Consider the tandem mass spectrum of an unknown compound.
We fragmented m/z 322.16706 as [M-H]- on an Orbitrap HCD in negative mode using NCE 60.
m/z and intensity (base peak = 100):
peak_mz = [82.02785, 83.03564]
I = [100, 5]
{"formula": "C18H21N5O", "name": "N-{4-[(4-ethoxybenzyl)amino]benzyl}-1H-1,2,4-triazol-5-amine", "smiles": "n1cn[nH]c1NCc1ccc(NCc2ccc(OCC)cc2)cc1"}
